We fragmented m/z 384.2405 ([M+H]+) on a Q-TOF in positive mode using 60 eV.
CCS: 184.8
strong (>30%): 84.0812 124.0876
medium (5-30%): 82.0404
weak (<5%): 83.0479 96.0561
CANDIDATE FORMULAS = C19H34N3O3P (-1.4 ppm), C21H29N5O2 (+2.9 ppm), C17H35ClFN3O3 (-4.9 ppm), C16H29F4N5O (+6.3 ppm), C19H28F3N5 (+9.2 ppm); 35 CHNOPSFCl formulas within 10 ppm
FORMULA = C21H29N5O2
SMILES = CCOc1cccc(CNC(=O)N2CCCCC2c2nnc3n2CCCC3)c1
